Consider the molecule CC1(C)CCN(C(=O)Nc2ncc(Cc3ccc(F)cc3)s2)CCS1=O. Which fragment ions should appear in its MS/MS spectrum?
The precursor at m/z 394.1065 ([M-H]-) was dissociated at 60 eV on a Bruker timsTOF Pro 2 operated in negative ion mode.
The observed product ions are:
MZ=72.9989|INT=29 <C2H3NS->, MZ=74.0076|INT=4 <C2H4NS->, MZ=86.0071|INT=5 <C3H4NS->, MZ=97.9947|INT=100 <C3H2N2S->, MZ=142.0697|INT=16 <C7H12NS->, MZ=146.0406|INT=5, MZ=153.0184|INT=16, MZ=178.0075|INT=7, MZ=180.0300|INT=9, MZ=180.0385|INT=3, MZ=207.0381|INT=3 <C10H8FN2S->, MZ=215.0211|INT=3
